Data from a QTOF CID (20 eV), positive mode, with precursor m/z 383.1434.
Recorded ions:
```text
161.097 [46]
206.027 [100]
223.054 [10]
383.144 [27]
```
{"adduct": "[M+H]+", "candidate_formulas": "C18H23FN2O4S (-0.3 ppm), C21H22N2O3S (+2.6 ppm), C8H25Cl2FN10S (+4.1 ppm); 123 CHNOPSFCl formulas within 10 ppm", "formula": "C21H22N2O3S", "smiles": "COc1ccccc1C1(CNC(=O)c2ccc3c(c2)NC(=O)CCS3)CC1", "name": "N-{[1-(2-methoxyphenyl)cyclopropyl]methyl}-4-oxo-2,3,4,5-tetrahydro-1,5-benzothiazepine-7-carboxamide"}
